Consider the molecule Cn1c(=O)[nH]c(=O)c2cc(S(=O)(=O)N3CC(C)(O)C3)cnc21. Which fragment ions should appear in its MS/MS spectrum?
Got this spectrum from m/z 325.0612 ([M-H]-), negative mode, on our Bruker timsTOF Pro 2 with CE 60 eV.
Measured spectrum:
strong (>30%): 175.038
medium (5-30%): 131.050 176.047
weak (<5%): 161.020
Ion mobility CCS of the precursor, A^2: 172.1
